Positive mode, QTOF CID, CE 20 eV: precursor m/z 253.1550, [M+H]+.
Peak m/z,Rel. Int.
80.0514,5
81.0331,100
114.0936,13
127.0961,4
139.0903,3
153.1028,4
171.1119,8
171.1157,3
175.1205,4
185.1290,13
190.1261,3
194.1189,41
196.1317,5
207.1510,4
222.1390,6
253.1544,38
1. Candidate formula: C13H20N2O3
2. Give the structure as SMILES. CNC(=O)C1(COC)CCCN1Cc1ccco1
3. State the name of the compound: 1-[(furan-2-yl)methyl]-2-(methoxymethyl)-N-methylpyrrolidine-2-carboxamide
